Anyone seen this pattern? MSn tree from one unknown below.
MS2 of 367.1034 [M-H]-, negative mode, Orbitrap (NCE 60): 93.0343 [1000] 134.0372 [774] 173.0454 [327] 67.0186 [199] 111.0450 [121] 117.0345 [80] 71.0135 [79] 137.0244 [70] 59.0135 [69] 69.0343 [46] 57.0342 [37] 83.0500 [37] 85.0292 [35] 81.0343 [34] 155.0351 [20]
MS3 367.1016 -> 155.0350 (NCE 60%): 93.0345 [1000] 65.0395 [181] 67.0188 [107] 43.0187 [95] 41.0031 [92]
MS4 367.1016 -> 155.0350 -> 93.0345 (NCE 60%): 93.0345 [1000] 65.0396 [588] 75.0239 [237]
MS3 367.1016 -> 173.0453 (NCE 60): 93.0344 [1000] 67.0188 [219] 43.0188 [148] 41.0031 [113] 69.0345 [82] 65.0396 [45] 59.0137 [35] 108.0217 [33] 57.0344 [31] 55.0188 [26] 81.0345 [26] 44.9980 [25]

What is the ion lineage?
C17H19O9- -(C10H12O5)-> C7H7O4- -(CH2O3)-> C6H5O-
C17H19O9- -(C10H10O4)-> C7H9O5-
What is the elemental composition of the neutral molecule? C17H20O9. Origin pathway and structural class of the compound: Shikimates and Phenylpropanoids / Phenylpropanoids (C6-C3). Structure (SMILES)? COc1cc(C=CC(=O)OC2C(O)CC(O)(C(=O)O)CC2O)ccc1O. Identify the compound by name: 4-Feruloylquinic acid.
